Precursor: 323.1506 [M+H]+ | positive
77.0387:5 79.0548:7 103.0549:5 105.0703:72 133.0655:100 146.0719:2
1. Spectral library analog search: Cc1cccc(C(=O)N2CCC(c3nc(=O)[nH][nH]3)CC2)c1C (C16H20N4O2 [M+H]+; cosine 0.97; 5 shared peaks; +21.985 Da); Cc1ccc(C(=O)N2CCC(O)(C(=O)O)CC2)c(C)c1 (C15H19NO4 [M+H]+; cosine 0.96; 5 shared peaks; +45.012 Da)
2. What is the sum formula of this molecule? C18H18N4O2
3. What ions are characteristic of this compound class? 77.0387 = phenyl
4. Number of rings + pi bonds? 12
5. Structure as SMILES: Cc1cccc(C)c1C(=O)NCC(=O)Nc1ccc2c[nH]nc2c1
6. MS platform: Bruker timsTOF Pro 2
7. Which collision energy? 40 eV
8. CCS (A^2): 186.9
